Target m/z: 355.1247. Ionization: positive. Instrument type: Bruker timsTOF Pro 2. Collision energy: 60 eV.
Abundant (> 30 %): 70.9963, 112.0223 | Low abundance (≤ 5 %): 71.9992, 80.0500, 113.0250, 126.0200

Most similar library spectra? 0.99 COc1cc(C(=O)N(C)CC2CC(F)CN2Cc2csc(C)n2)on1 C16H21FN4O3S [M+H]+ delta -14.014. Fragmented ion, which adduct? [M+H]+. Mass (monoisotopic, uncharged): 354.1162. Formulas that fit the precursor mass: C15H19FN4O3S (+3.5 ppm), C11H19FN4O8 (-3.6 ppm), C12H17F3N4O5 (+6.5 ppm); 93 CHNOPSFCl formulas within 10 ppm. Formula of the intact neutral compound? C15H19FN4O3S. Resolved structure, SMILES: COc1cc(C(=O)NCC2CC(F)CN2Cc2csc(C)n2)on1.
